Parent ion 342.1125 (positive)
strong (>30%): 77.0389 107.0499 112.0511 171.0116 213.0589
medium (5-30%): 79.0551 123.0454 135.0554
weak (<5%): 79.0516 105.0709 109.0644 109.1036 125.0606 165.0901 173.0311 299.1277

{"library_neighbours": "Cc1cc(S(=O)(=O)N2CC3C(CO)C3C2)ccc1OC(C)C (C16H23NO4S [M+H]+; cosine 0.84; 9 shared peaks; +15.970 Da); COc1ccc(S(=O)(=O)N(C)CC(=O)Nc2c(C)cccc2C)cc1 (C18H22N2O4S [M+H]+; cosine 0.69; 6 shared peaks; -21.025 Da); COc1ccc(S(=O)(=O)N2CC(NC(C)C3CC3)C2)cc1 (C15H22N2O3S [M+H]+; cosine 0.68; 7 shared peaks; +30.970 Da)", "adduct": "[M+H]+", "formula": "C14H19N3O5S", "fragments": "171.0116 C7H7O3S+; 112.0511 C4H6N3O+; 107.0499 C7H7O+", "smiles": "Cc1cc(S(=O)(=O)NCCc2nc(=O)o[nH]2)ccc1OC(C)C", "instrument": "Bruker timsTOF Pro 2", "collision_energy": "stepped 20/40/60 eV", "ccs": "200.2"}
